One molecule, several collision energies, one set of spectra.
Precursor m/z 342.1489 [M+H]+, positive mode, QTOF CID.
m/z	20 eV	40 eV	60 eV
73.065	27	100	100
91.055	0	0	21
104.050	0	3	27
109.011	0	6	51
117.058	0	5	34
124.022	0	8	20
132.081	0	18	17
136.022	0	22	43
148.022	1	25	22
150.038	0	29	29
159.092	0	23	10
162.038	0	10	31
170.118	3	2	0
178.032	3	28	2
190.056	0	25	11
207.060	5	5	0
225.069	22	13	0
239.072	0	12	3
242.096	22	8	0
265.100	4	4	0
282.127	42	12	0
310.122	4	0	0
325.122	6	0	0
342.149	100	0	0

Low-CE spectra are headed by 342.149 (C15H24N3O4S+); high-CE spectra are headed by 73.065 (C4H9O+).
Q: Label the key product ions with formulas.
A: 282.127 C13H20N3O2S+; 242.096 C10H16N3O2S+; 225.069 C10H13N2O2S+; 190.056 C10H10N2S+; 178.032 C9H8NOS+; 162.038 C9H8NS+; 159.092 C10H11N2+; 150.038 C8H8NS+
Q: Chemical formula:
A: C15H23N3O4S
Q: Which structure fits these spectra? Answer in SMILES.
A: CCC(OC)C(=O)N1CCN(c2ccccc2S(N)(=O)=O)CC1
